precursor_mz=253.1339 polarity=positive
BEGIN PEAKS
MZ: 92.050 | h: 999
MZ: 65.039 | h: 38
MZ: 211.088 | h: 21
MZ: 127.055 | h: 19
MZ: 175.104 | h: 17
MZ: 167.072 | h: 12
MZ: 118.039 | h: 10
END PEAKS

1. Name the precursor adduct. [M+H-H2O]+
2. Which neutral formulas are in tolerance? C16H18N2O2 (+1.3 ppm), C14H23O3P (-4.8 ppm), C10H20F2N2O4 (-7.1 ppm), C12H24ClFO3 (-9.7 ppm); 20 CHNOPSFCl formulas within 10 ppm
3. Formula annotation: C16H18N2O2
4. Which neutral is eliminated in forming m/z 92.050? C10H11NO
5. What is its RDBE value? 9
6. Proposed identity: 4-(propan-2-yloxy)-N-[(pyridin-2-yl)methyl]benzamide
7. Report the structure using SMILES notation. N(Cc1ccccn1)C(=O)c1ccc(OC(C)C)cc1
8. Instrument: Bruker timsTOF Pro 2
9. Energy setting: 40 eV
10. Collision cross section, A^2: 162.1
